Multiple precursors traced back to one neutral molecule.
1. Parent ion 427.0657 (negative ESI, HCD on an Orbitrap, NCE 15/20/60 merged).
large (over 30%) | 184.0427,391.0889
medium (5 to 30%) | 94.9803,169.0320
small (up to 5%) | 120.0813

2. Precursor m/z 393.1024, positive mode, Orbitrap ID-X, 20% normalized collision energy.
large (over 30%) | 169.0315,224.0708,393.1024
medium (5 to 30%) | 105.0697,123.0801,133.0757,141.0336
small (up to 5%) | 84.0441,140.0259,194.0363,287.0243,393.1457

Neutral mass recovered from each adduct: 392.0963 from 427.0657 as [M+Cl]-, 392.0951 from 393.1024 as [M+H]+.
Empirical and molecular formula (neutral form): C19H21ClN2O3S
Assign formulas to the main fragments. from the [M+H]+ precursor, 169.0315 C8H9O2S+, 141.0336 C10H5O+, 105.0697 C8H9+
What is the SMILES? c1(S(=O)(=O)NCC2CC(=O)N(c3ccc(Cl)cc3)C2)ccc(C)cc1C
